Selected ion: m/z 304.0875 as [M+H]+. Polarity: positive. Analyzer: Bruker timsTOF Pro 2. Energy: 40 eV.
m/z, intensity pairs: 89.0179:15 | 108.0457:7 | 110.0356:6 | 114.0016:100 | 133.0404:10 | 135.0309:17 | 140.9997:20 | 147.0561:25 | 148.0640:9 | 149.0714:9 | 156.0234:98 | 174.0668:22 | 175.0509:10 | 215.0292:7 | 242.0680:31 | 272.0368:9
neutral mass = 303.0790
formula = C13H13N5O2S
rdbe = 10
smiles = COc1ccc(-c2noc(-c3c(SC)n[nH]c3N)n2)cc1
